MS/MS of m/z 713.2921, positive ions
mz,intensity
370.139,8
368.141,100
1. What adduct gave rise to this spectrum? [2M+Na]+
2. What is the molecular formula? C18H23N3O2S
3. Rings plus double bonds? 9
4. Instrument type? Bruker timsTOF Pro 2
5. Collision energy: 20 eV
6. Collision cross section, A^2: 253.2
